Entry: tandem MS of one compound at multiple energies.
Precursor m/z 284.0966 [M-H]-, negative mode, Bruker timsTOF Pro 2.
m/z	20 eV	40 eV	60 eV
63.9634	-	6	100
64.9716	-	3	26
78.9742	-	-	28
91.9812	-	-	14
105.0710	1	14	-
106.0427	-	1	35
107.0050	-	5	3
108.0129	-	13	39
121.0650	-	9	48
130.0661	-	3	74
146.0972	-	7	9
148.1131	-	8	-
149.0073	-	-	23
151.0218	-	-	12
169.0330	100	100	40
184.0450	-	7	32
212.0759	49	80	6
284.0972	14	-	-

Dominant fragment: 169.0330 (C8H9O2S-) at low energy, 63.9634 (O2S-) at high energy.
- Formula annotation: C13H19NO4S
- Resolved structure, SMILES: C(=O)(O)C(C)N(CC)S(=O)(=O)c1ccccc1CC
